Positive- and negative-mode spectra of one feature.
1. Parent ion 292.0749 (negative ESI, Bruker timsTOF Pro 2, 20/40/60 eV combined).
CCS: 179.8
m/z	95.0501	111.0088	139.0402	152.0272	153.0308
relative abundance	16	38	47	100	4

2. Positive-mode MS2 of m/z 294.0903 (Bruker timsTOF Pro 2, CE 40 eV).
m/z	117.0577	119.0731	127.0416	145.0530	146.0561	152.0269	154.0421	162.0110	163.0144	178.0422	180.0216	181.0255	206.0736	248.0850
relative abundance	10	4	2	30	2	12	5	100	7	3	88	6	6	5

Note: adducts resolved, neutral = 293.0822 from 292.0749 as [M-H]-; 293.0830 from 294.0903 as [M+H]+.
Formula: C15H16ClNO3
Fragments: from the [M-H]- precursor, 152.0272 C8H7ClN-, 139.0402 C7H7O3-, 111.0088 C5H3O3-, 95.0501 C6H7O-
Smiles: O=C(CC1(C(=O)O)CCC1)N1CCc2ccc(Cl)cc21
